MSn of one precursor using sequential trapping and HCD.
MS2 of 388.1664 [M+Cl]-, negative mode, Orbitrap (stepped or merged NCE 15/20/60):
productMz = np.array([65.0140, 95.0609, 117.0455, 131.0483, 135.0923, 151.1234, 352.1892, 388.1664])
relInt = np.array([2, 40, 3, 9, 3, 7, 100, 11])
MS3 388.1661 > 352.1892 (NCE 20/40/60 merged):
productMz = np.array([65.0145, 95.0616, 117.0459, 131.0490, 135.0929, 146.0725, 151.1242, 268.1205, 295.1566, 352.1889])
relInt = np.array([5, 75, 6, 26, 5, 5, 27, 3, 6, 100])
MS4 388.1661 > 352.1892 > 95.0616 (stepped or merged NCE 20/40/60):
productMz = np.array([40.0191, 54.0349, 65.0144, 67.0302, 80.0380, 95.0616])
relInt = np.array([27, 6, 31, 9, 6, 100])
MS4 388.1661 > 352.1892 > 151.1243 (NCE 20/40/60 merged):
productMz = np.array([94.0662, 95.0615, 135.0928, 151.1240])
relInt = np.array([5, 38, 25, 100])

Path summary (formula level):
C18H23ClN7O- -(ClH)-> C18H22N7O- -(C13H15N5O)-> C5H7N2-
C18H23ClN7O- -(ClH)-> C18H22N7O- -(C9H7N5O)-> C9H15N2-
{"formula": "C18H23N7O", "smiles": "CCc1c(C(=O)Nc2cccc(-c3nnnn3C)c2)cnn1C(C)(C)C"}
